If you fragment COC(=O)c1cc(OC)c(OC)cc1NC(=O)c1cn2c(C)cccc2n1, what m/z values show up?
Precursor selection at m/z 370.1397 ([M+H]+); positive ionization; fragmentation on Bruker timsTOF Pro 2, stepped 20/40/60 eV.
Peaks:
104.051   5
131.061   18
159.056   59
266.093   3
267.101   7
293.081   2
294.089   16
322.084   16
338.115   100
370.140   26
CCS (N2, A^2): 191.5
